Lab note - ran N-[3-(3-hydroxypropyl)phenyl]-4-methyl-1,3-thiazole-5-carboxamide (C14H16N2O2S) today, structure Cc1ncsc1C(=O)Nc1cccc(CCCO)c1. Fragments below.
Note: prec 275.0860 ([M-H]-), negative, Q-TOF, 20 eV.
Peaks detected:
**abundant (> 30 %)** 176.0715, 98.0071, 275.0858
**less abundant (5–30 %)** 120.0456, 174.0560, 70.9967
**low abundance (≤ 5 %)** 146.0604, 148.0766
CCS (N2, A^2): 165.5
